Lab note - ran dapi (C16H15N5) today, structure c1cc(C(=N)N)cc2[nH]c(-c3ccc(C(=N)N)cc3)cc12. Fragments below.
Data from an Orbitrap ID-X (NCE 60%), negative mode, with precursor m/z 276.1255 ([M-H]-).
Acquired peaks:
Mid, 5-30%: [217.0762 [C15H9N2-] / 234.1040 [C15H12N3-]]
High, 30-100%: [242.0717 [C16H8N3-] / 259.0981 [C16H11N4-]]
